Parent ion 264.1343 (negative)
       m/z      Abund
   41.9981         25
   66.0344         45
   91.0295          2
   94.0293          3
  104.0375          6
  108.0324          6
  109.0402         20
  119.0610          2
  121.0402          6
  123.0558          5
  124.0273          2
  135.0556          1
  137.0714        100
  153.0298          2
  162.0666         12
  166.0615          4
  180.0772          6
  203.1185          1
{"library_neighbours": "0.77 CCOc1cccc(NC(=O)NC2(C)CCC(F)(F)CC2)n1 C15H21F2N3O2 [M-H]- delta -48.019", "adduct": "[M-H]-", "formula": "C13H19N3O3", "fragments": "180.0772 C8H10N3O2-; 162.0666 C8H8N3O-; 137.0714 C7H9N2O-; 121.0402 C6H5N2O-; 109.0402 C5H5N2O-; 108.0324 C5H4N2O-; 66.0344 C4H4N-; 41.9981 CNO-", "smiles": "CN(CC1(O)CCCC1)C(=O)c1cc(C(N)=O)c[nH]1", "instrument": "Orbitrap ID-X", "collision_energy": "NCE 60"}
